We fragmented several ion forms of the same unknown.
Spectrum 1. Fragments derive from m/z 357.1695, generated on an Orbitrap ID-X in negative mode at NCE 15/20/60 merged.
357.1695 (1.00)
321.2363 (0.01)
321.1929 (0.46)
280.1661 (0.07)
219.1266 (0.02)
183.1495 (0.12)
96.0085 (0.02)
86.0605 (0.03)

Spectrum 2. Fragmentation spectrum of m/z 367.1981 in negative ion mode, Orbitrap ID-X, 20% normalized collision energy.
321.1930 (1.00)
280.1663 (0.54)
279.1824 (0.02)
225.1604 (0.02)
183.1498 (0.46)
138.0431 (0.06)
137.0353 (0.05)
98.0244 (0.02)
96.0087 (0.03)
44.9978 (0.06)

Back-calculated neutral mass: 322.2001 from 357.1695 as [M+Cl]-, 322.1999 from 367.1981 as [M+HCOO]-.
FORMULA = C16H26N4O3
FRAGMENTS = from the [M+HCOO]- precursor, 321.1930 C16H25N4O3-, 280.1663 C14H22N3O3-, 183.1498 C10H19N2O-, 138.0431 C6H6N2O2-, 137.0353 C6H5N2O2-
SMILES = Cc1noc(C)c1NC(=O)N1CCCC(CNC(=O)C(C)C)C1
